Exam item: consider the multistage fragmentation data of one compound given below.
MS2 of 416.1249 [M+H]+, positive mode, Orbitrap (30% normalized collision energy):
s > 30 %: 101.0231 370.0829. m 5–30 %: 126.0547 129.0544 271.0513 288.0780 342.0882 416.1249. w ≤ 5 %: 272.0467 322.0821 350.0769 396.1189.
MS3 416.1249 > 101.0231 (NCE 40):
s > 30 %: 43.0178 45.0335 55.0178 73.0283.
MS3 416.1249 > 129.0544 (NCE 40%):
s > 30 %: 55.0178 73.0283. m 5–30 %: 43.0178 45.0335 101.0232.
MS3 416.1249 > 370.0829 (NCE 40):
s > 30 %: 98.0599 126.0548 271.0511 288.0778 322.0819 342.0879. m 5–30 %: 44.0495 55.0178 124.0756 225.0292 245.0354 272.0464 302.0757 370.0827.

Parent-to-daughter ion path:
C18H21F3N3O3S+ -(C2H6O)-> C16H15F3N3O2S+
Question: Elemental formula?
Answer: C18H20F3N3O3S
Question: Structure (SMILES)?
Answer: CCOC(=O)CCC(=O)N1CCN(c2nc3c(C(F)(F)F)cccc3s2)CC1
